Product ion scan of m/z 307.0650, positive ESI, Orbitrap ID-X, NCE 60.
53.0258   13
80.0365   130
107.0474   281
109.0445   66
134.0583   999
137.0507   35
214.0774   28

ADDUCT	[M+H]+
CANDIDATE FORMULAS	C8H11F5N4OS (+1.1 ppm), C6H14ClF2N6O2P (+1.6 ppm), C13H11FN4O2S (-3.1 ppm); 36 CHNOPSFCl formulas within 5 ppm
FORMULA	C13H11FN4O2S
PRECURSOR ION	C13H12FN4O2S+
SMILES	Cc1cc(S(=O)(=O)Nc2cccn3cnnc23)ccc1F
NAME	4-FLUORO-3-METHYL-N-{[1,2,4]TRIAZOLO[4,3-A]PYRIDIN-8-YL}BENZENE-1-SULFONAMIDE
